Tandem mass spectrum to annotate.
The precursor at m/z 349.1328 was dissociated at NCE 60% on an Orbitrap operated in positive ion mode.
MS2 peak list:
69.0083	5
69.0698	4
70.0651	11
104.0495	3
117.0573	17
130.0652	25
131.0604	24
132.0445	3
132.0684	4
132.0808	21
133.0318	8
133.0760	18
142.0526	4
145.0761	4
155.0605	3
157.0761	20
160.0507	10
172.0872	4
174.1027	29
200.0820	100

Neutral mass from [M+H]+: 349.1328 - 1.0073 = 348.1255 Da.
Elemental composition C16H20N4O3S (-0.3 ppm, RDBE 9), picked from 44 formulas within 5 ppm.
Working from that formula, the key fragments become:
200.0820 C11H10N3O+, loss of C5H11NO2S
174.1027 C10H12N3+, loss of C6H9NO3S
172.0872 C10H10N3+, loss of C6H11NO3S
160.0507 C8H6N3O+, loss of C8H15NO2S
157.0761 C10H9N2+, loss of C6H12N2O3S
133.0318 C5H9O2S+, loss of C11H12N4O
70.0651 C4H8N+, loss of C12H13N3O3S
For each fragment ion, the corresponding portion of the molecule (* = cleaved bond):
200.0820 *C(=O)Nc1cc(C)n(-c2ccccc2)n1
174.1027 *Nc1cc(C)n(-c2ccccc2)n1
172.0872 *Nc1cc(C)n(-c2ccccc2)n1
157.0761 *c1cc(C)n(-c2ccccc2)n1
Formula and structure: C16H20N4O3S; Cc1cc(NC(=O)NC2(C)CCS(=O)(=O)C2)nn1-c1ccccc1
